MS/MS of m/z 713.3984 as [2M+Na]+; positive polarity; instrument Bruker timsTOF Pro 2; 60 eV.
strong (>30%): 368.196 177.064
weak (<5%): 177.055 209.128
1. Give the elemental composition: C19H27N3O3
2. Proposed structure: O=C1NCCCCC1NC(=O)N1CCC(OCc2ccccc2)CC1
